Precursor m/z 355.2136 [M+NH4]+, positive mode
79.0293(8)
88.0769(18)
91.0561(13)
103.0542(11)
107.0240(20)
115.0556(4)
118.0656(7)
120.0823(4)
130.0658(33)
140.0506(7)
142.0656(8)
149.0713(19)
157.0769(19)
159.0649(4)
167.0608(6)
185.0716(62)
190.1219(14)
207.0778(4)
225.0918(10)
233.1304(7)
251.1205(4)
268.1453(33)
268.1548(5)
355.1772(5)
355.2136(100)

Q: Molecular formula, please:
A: C20H23N3O2
Q: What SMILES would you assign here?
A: Cc1ccc(C(=O)NC(Cc2ccccc2)C(=O)N2CCCC2)cn1
Q: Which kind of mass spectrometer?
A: Bruker timsTOF Pro 2
Q: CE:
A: 20/40/60 eV combined
Q: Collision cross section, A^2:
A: 190.5
